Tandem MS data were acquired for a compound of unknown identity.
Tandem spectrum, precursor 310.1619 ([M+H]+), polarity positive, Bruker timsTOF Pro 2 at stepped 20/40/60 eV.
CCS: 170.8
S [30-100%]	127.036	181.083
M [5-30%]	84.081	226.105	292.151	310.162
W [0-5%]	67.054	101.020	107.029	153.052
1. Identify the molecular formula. C17H21F2NO2
2. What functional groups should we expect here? amide; alcohol; benzene ring; aryl fluoride
3. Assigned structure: O=C(NC1CCCC1O)C1(c2cc(F)cc(F)c2)CCCC1
